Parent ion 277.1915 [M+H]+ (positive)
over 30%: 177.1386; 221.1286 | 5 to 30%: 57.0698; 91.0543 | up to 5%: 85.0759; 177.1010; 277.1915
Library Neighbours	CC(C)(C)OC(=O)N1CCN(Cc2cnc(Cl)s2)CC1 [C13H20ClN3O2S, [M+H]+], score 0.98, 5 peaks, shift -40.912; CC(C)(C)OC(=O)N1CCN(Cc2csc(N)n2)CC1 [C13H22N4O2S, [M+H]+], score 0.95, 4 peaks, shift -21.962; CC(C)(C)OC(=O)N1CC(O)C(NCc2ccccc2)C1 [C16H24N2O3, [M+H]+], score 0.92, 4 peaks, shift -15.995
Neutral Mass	276.1838
Formula	C16H24N2O2
Neutral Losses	C4H8 (butene) to 221.1286, C5H8O2 (a Boc group, as isobutene + CO2) to 177.1386
Groups	tertiary amine, carbamate, benzene ring, piperazine
Smiles	C1CN(C(=O)OC(C)(C)C)CCN1Cc1ccccc1
Instrument	Orbitrap ID-X
Collision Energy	NCE 20
